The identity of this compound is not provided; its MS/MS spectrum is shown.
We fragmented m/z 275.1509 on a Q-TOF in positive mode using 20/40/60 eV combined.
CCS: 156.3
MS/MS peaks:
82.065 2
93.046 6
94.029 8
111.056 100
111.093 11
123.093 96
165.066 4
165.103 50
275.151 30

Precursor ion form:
[M+H]+
What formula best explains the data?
C14H18N4O2
What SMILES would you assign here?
Cc1nn(C)c(C)c1CCC(=O)Nc1ncccc1O
